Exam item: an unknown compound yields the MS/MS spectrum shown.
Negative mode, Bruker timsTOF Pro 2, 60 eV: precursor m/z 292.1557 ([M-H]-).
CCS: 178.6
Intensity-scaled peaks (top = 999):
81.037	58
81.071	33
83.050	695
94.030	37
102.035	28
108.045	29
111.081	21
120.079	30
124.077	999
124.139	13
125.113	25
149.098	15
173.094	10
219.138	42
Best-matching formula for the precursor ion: C16H22NO4-. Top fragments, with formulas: 219.138 C14H19O2-, 124.077 C7H10NO-, 94.030 C5H4NO-, 83.050 C5H7O-, 81.071 C6H9-. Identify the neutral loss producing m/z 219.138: C2H3NO2. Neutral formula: C16H23NO4. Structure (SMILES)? O=C(O)C1CN(C(=O)C2CCC3CC32)CC1C1CCOC1. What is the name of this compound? (3RS,4RS)-1-[(1RS&,2SR&,5SR&)-bicyclo[3.1.0]hexane-2-carbonyl]-4-(oxolan-3-yl)pyrrolidine-3-carboxylic acid.
